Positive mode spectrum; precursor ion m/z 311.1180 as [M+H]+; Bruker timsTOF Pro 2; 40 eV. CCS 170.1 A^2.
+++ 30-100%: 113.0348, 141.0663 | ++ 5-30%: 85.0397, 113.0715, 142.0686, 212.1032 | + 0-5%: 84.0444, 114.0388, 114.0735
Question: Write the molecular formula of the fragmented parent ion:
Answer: C13H19N4O3S+
Question: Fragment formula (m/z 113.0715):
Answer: C5H9N2O+
Question: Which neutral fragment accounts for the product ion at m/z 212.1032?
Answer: C4H5NS
Question: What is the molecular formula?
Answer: C13H18N4O3S
Question: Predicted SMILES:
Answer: O=C1CNC(=O)N1CCCN1CCOC(c2nccs2)C1
